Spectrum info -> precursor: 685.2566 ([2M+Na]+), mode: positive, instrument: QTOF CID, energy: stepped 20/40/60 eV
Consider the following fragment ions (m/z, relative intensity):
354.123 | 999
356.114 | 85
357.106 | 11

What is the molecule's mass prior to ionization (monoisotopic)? 331.1332. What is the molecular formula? C17H18FN3O3. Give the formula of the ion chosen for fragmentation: C34H36F2N6NaO6+. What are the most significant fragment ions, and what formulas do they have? 354.123 C17H18FN3NaO3+.
